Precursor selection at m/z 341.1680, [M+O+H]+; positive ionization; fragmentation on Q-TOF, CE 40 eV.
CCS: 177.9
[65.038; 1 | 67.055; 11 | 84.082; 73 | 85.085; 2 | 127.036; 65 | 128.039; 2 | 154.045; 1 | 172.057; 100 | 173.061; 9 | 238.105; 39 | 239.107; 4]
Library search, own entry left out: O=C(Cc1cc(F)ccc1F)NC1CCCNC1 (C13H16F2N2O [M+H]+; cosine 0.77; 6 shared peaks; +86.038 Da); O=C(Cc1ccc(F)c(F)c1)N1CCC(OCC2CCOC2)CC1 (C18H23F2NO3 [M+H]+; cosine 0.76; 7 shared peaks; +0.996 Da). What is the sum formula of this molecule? C17H22F2N2O2. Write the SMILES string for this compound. O=C(Cc1ccc(F)c(F)c1)NC1CCCC1N1CCC(O)C1. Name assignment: 2-(3,4-difluorophenyl)-N-[(1R,2S)-2-(3-hydroxypyrrolidin-1-yl)cyclopentyl]acetamide.
